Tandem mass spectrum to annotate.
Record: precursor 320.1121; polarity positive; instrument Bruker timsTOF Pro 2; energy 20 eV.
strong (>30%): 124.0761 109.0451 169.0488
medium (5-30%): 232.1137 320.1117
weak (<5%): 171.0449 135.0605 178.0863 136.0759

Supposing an [M+H]+ ion, M works out to 320.1121 - 1.0073 = 319.1048 Da.
Taking C17H18FNO2S from the 54 candidates at 10 ppm (+1.9 ppm error, RDBE 9).
With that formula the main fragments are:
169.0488 C9H10FS+, loss of C8H9NO2
124.0761 C7H10NO+, loss of C10H9FOS
109.0451 C7H6F+, loss of C10H13NO2S; fluorobenzyl
ID: COc1ccccc1NC(=O)C(C)SCc1ccccc1F  FORMULA: C17H18FNO2S
